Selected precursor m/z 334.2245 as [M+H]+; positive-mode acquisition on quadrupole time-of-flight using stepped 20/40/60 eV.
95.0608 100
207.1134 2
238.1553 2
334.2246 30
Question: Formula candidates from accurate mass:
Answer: C14H28FN5O3 (-1.2 ppm), C17H27N5O2 (+2.2 ppm), C16H32ClN3O2 (-3.2 ppm), C12H28ClN9 (+4.8 ppm), C15H26F3N5 (+9.6 ppm); 13 CHNOPSFCl formulas within 10 ppm
Question: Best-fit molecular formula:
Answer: C17H27N5O2
Question: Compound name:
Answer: N-methyl-1-{4-[(1-methyl-1H-pyrazol-4-yl)methyl]-1,4-diazepane-1-carbonyl}cyclobutane-1-carboxamide
Question: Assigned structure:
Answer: C1CN(Cc2cnn(C)c2)CCN(C(=O)C2(C(=O)NC)CCC2)C1
